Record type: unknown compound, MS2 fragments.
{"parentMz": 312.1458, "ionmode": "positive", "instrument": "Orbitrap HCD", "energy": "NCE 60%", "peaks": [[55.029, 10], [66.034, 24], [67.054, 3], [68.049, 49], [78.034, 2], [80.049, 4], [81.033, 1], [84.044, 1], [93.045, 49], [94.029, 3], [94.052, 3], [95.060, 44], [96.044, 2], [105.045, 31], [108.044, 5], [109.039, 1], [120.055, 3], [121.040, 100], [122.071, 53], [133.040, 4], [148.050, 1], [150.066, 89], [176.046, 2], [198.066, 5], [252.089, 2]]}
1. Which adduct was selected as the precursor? [M+H]+
2. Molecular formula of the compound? C16H17N5O2
3. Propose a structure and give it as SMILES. c1(-c2cc(NC(=O)Cc3cncnc3)n(C(C)C)n2)ccco1
